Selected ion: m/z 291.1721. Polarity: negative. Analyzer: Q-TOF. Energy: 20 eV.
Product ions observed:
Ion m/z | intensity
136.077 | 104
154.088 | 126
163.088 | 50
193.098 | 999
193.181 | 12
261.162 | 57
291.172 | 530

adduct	[M-H]-
formula	C16H24N2O3
fragments	193.098 C10H13N2O2-; 154.088 C8H12NO2-; 136.077 C8H10NO-
groups	amide; alcohol; benzene ring
smiles	CC(C)CCC(=O)NCC(=O)Nc1ccc(CCO)cc1
